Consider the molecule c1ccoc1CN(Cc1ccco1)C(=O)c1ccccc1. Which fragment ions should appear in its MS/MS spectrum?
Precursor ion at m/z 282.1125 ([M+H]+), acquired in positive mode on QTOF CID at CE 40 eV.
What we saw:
# Mid (5–30 %)
77.0395 [C6H5+]
# High (> 30 %)
81.0339 [C5H5O+] 105.0341 [C7H5O+]
